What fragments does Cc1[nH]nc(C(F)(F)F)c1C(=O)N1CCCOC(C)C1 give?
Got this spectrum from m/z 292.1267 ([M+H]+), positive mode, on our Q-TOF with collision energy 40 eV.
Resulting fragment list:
+++, 30-100% | 177.028 [C6H4F3N2O+]
++, 5-30% | 116.108 [C6H14NO+], 157.022
+, 0-5% | 98.097 [C6H12N+], 101.021
